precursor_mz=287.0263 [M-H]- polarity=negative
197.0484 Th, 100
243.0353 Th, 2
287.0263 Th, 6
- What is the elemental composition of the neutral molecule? C11H13ClN2O3S
- Report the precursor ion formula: C11H12ClN2O3S-
- Fragment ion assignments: 197.0484 C9H10ClN2O-
- Functional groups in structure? carboxylic acid, amide, thioether, aryl chloride
- Proposed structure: Cn1cc(Cl)cc1C(=O)NC1(C(=O)O)CCSC1
- Which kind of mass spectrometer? Orbitrap ID-X
- Energy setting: NCE 20%
